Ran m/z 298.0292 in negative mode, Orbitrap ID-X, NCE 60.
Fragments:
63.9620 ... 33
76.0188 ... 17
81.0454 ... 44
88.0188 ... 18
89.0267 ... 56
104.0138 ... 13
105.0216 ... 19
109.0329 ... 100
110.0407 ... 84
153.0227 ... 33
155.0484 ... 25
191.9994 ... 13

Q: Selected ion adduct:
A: [M-H]-
Q: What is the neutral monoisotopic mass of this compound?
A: 299.0376
Q: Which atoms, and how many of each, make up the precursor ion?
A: C11H9FN3O4S-
Q: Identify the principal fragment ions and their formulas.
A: 110.0407 C6H5FN-; 89.0267 C6H3N-; 81.0454 C4H5N2-
Q: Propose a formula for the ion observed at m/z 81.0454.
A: C4H5N2-
Q: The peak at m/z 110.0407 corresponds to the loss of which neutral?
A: C5H4N2O4S
Q: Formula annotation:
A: C11H10FN3O4S
Q: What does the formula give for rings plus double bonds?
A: 8
Q: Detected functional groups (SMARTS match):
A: carboxylic acid; aniline nitrogen; sulfonamide; benzene ring; pyrazole; aryl fluoride
Q: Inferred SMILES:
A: Cn1cc(S(=O)(=O)Nc2ccc(C(=O)O)cc2F)cn1
